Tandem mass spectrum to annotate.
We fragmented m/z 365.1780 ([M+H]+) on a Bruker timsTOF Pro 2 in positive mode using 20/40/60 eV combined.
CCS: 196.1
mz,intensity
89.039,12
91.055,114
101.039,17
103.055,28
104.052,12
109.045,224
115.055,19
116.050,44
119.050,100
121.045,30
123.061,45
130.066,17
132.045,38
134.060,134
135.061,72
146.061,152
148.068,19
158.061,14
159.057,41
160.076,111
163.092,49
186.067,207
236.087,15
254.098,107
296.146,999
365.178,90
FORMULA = C21H21FN4O
SMILES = CC1CC(c2ccc(F)cc2)CN1C(=O)c1ccccc1Cn1cncn1
